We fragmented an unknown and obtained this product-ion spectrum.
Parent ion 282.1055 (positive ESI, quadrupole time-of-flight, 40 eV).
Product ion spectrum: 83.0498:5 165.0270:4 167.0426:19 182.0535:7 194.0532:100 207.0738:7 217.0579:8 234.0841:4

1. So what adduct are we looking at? [M+H]+
2. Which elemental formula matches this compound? C13H13F2N3O2
3. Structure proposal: OC1(CNc2ncnc3cc(F)c(F)cc23)CCOC1
